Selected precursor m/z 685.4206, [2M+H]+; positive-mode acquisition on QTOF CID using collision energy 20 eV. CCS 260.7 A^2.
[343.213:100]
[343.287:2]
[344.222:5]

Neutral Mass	342.2056
Formula	C19H26N4O2
Precursor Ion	C38H53N8O4+
Fragments	343.213 C19H27N4O2+
